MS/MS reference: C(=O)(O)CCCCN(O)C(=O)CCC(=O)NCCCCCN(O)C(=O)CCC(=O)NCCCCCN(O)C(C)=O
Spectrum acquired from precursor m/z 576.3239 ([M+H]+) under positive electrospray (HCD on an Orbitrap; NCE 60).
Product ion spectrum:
strong (>30%): 84.081 100.039 102.091
medium (5-30%): 69.070 76.039 85.089 88.039 112.039 137.108 138.091 144.102 154.086 165.103 201.124
weak (<5%): 56.049 84.044
